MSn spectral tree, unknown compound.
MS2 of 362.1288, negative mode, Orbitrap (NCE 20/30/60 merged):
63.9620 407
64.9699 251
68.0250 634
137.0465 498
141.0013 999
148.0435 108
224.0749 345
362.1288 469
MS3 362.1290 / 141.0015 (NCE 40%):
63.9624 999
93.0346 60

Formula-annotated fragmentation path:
C16H20N5O3S-, minus C10H15N5O gives C6H5O2S-
Question: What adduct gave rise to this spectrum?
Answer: [M-H]-
Question: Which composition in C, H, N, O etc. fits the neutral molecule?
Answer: C16H21N5O3S
Question: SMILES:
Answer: C(=O)(NCCn1cncn1)c1ccccc1S(=O)(=O)N1CCCCC1
